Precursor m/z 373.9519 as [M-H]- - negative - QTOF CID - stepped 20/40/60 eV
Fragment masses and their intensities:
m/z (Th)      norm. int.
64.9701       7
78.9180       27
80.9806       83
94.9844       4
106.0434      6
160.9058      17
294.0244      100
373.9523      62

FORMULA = C13H14BrNO3S2
SMILES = c1cc(S(=O)(=O)NCCc2ccccc2OC)sc1Br
